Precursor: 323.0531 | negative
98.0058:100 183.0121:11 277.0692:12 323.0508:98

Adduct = [M-H]-
Formula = C14H16N2O3S2
Precursor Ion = C14H15N2O3S2-
Rdbe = 8
Smiles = Cc1cnc(C(C)NS(=O)(=O)c2ccc3c(c2)CCO3)s1
Name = N-[1-(5-methyl-1,3-thiazol-2-yl)ethyl]-2,3-dihydro-1-benzofuran-5-sulfonamide
Instrument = Bruker timsTOF Pro 2
Collision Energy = 20 eV
Ccs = 174.0
